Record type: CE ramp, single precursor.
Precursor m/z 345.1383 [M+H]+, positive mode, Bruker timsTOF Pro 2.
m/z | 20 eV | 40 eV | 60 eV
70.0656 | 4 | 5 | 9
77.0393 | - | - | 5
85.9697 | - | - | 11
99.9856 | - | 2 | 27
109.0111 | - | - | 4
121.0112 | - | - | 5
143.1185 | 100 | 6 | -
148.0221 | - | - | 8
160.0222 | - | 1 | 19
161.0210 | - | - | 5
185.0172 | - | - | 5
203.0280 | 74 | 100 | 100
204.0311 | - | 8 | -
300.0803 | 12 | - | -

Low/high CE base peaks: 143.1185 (C7H15N2O+) / 203.0280 (C10H7N2OS+).
Question: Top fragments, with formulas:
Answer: 300.0803 C15H14N3O2S+, 203.0280 C10H7N2OS+, 160.0222 C9H6NS+, 143.1185 C7H15N2O+
Question: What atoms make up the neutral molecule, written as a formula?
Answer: C17H20N4O2S
Question: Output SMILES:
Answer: C1(C(=O)N(C)C)CCCN1C(=O)Nc1cc(-c2ccccc2)ns1
Question: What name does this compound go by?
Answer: N2,N2-dimethyl-N1-(3-phenyl-1,2-thiazol-5-yl)pyrrolidine-1,2-dicarboxamide
